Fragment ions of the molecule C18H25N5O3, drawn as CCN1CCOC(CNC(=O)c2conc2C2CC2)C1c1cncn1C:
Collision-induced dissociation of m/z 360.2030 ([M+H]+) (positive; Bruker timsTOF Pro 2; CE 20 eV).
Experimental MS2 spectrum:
BEGIN PEAKS
83.061=4 [C4H7N2+]
126.092=29 [C7H12NO+]
196.145=9 [C10H18N3O+]
208.145=5 [C11H18N3O+]
264.134=3 [C13H18N3O3+]
278.149=3 [C14H20N3O3+]
287.198=3
289.130=45 [C14H17N4O3+]
315.145=3 [C16H19N4O3+]
360.204=100 [C18H26N5O3+]
END PEAKS
Collision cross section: 186.9
